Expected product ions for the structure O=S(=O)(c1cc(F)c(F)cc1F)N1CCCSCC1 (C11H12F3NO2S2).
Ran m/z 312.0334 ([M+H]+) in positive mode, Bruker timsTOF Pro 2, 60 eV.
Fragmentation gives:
(68.0499,100) C4H6N+|(69.0579,50) C4H7N+|(71.0740,20) C4H9N+|(73.0106,11) C3H5S+|(88.0222,27) C3H6NS+|(102.0376,8) C4H8NS+|(131.0106,31) C6H2F3+|(147.0056,9)
Collision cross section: 156.0
